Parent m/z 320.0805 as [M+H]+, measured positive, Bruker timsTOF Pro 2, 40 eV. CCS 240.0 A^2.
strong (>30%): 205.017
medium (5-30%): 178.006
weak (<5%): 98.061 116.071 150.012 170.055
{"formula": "C15H14ClN3O3", "smiles": "O=C(O)C1CCN(C(=O)c2c[nH]nc2-c2cccc(Cl)c2)C1"}
